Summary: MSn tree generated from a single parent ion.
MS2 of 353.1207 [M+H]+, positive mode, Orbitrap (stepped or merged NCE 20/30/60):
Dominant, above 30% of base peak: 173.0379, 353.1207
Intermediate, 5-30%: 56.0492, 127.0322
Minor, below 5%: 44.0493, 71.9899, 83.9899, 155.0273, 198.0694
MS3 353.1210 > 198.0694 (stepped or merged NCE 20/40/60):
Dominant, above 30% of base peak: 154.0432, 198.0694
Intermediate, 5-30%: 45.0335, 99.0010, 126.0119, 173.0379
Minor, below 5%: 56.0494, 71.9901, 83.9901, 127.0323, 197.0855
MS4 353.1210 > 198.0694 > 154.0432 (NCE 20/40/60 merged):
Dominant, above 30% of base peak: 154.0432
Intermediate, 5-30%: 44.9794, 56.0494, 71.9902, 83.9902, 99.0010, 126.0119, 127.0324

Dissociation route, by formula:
C14H21N6OS2+ -(C6H9N3S)-> C8H12N3OS+ -(C2H4O)-> C6H8N3S+
FORMULA: C14H20N6OS2
SMILES: N1(c2nc(CC)ns2)CCN(C(=O)c2csc(NCC)n2)CC1
